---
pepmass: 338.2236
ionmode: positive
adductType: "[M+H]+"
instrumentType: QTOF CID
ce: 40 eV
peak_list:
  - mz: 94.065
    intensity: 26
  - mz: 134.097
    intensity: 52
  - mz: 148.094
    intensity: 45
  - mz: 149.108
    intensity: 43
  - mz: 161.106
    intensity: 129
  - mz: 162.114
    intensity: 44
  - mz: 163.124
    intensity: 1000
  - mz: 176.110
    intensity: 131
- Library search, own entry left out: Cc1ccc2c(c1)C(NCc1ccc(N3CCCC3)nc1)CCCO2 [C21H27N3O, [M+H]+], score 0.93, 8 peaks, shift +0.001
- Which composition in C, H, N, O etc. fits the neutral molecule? C21H27N3O
- Label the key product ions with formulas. 176.110 C11H14NO+, 163.124 C10H15N2+, 162.114 C10H14N2+, 161.106 C10H13N2+, 134.097 C9H12N+
- Detected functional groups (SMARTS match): secondary amine, benzene ring, pyridine, pyrrolidine
- Proposed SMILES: Cc1cc(C)c2c(c1)C(NCc1ccc(N3CCCC3)nc1)CCO2
